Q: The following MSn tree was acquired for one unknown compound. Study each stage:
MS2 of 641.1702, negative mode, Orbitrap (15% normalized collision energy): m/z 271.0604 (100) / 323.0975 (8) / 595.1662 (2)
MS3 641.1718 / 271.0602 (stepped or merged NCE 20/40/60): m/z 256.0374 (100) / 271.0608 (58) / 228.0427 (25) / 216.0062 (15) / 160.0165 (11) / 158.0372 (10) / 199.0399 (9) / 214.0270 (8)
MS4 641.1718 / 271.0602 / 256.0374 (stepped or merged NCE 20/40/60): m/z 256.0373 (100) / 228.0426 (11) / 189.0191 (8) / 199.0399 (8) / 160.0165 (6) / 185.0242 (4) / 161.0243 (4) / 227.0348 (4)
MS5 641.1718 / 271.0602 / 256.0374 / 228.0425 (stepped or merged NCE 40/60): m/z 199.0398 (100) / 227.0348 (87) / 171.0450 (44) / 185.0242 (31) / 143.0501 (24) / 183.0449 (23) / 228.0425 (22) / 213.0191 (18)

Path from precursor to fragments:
C28H33O17-, minus C13H22O12 gives C15H11O5-, minus CH3 gives C14H8O5-, minus CO gives C13H8O4-
{"adduct": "[M+HCOO]-", "formula": "C27H32O15", "np_class": "Polyketides / Xanthones / Methyl xanthones", "name": "Isorubrofusarin-6-O-|A-gentiobioside", "smiles": "COc1cc(OC2OC(COC3OC(CO)C(O)C(O)C3O)C(O)C(O)C2O)c2c(c1)cc(O)c1c(=O)cc(C)oc12", "reported_from": "Senna tora, Senna obtusifolia"}
